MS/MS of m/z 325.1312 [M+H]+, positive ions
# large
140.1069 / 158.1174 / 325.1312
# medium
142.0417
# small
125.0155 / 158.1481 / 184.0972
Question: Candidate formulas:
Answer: C16H21ClN2O3 (-0.5 ppm), C13H24O7S (-1.1 ppm), C11H18F2N4O5 (-1.9 ppm), C11H22Cl2N6O (+2.2 ppm); 22 CHNOPSFCl formulas within 5 ppm
Question: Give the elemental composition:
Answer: C16H21ClN2O3
Question: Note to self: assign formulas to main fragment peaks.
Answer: 158.1174 C8H16NO2+; 142.0417 C7H9ClN+; 140.1069 C8H14NO+
Question: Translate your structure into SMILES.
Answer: O=C(O)CCC1CCCCN1C(=O)NCc1cccc(Cl)c1
Question: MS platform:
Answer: Orbitrap ID-X
Question: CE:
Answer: NCE 15%
